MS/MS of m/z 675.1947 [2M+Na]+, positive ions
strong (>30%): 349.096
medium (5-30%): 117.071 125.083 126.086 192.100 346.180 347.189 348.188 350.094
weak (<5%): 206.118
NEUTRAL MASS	326.1033
FORMULA	C15H19ClN2O4
PRECURSOR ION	C30H38Cl2N4NaO8+
FRAGMENTS	192.100 C9H15NNaO2+
SMILES	CCOC1CC(NC(=O)c2ccncc2Cl)(C(=O)O)C1(C)C
INSTRUMENT	Bruker timsTOF Pro 2
COLLISION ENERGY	stepped 20/40/60 eV
CCS	255.5
